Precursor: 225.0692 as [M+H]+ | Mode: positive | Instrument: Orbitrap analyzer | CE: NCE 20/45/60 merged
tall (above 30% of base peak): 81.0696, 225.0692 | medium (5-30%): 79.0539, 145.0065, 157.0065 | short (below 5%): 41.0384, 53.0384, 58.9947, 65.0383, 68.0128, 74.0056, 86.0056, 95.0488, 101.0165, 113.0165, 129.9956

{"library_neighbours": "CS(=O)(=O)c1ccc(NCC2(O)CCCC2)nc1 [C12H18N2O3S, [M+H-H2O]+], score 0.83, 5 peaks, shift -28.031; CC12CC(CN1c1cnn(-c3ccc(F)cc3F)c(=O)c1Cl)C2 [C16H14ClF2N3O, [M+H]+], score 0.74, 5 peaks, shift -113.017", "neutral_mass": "224.0619", "candidate_formulas": "C10H12N2O2S (-0.1 ppm), C10H9F5 (-2.3 ppm), C8H14FO4P (+2.5 ppm), C5H13ClN6S (+3.7 ppm); 8 CHNOPSFCl formulas within 5 ppm", "formula": "C10H12N2O2S", "fragments": "157.0065 C5H5N2O2S+; 81.0696 C6H9+; 79.0539 C6H7+", "groups": "carboxylic acid, piperidine, pyrrolidine, thiazole", "smiles": "O=C(O)c1cnc(N2CC3CCC2C3)s1"}
